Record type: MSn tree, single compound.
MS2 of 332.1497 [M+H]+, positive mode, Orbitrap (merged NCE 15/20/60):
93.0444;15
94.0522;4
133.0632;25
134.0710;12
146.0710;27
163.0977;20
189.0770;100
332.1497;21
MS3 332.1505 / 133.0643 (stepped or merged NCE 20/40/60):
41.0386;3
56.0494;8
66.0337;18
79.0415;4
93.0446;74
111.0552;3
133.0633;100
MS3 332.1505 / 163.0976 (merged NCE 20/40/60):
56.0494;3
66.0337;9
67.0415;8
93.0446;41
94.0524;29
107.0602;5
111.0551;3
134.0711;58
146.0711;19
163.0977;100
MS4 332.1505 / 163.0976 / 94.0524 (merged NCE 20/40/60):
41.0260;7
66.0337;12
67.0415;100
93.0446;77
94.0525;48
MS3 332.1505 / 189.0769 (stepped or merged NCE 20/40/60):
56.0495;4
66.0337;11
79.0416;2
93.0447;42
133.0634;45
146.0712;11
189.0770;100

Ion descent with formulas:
C19H18N5O+, minus C11H7NO gives C8H11N4+
C19H18N5O+, minus C10H9N gives C9H9N4O+
Formula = C19H17N5O
Smiles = O=C(NCCc1nnc2ccccn12)Nc1cccc2ccccc12
